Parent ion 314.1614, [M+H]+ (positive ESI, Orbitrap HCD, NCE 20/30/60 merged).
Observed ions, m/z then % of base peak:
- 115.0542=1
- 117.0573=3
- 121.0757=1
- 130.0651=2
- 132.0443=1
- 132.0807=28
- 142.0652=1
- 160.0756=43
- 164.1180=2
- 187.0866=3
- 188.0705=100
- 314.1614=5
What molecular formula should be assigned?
C16H19N5O2
Any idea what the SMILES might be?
CC(NC(=O)c1ccccc1N1CCCC1=O)c1nncn1C
